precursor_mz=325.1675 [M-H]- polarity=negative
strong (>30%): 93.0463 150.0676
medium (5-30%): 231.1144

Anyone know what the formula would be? C18H22N4O2. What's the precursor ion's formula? C18H21N4O2-. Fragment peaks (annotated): 231.1144 C13H15N2O2-, 150.0676 C7H8N3O-, 93.0463 C5H5N2-. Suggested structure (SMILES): Cc1cc(C)cc(C(C)NC(=O)NCC(=O)Nc2cccnc2)c1. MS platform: Bruker timsTOF Pro 2. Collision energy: 20/40/60 eV combined. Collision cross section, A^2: 183.8.
